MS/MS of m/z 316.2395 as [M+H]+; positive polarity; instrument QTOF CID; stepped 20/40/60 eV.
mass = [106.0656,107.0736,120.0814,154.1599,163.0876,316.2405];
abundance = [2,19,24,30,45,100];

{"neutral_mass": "315.2311", "precursor_ion": "C19H30N3O+", "fragments": "163.0876 C9H11N2O+, 154.1599 C10H20N+, 120.0814 C8H10N+", "formula": "C19H29N3O", "rdbe": "7", "groups": "urea; pyridine; piperidine", "smiles": "Cc1ccncc1CCNC(=O)N1CCC2(CCCCC2)CC1"}
